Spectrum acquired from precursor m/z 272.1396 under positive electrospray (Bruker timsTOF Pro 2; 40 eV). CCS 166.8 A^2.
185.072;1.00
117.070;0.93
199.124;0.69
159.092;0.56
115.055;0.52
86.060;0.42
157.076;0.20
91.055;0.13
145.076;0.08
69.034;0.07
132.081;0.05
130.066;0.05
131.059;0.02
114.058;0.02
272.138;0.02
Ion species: [M+H]+. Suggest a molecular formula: C15H17N3O2. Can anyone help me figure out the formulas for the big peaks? 199.124 C13H15N2+, 185.072 C11H9N2O+, 159.092 C10H11N2+, 117.070 C9H9+, 115.055 C9H7+. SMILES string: c1(C(C)(C)C(N)=O)nc(-c2ccc3c(c2)CCC3)no1.
